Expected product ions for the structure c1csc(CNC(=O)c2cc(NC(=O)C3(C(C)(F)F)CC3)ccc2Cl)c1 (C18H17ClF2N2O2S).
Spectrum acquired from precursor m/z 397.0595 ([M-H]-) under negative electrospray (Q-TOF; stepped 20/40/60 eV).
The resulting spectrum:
151.991	7%
291.001	16%
357.048	27%
377.055	72%
397.060	100%
Ion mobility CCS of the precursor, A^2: 195.7
